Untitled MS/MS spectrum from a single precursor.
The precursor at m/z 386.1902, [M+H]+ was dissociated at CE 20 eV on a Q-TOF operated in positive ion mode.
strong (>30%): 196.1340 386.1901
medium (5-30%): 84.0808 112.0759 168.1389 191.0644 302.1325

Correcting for [M+H]+, the parent compound comes out at 386.1902 - 1.0073 = 385.1829 Da.
Of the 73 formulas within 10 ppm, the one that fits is C21H27N3O2S (+1.4 ppm, RDBE 10).
The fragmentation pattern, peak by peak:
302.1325 C16H20N3OS+, loss of C5H8O
196.1340 C11H18NO2+, loss of C10H10N2S
191.0644 C10H11N2S+, loss of C11H17NO2
168.1389 C10H18NO+, loss of C11H10N2OS
112.0759 C6H10NO+, loss of C15H18N2OS
Suggested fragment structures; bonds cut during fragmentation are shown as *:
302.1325 *N1CCCC(C(=O)N(C)c2ncc(-c3ccccc3)s2)C1
196.1340 *C(=O)C1CCCN(C(=O)C(C)CC)C1
191.0644 *N(C)c1ncc(-c2ccccc2)s1
168.1389 *C1CCCN(C(=O)C(C)CC)C1
Formula C21H27N3O2S - structure CCC(C)C(=O)N1CCCC(C(=O)N(C)c2ncc(-c3ccccc3)s2)C1.
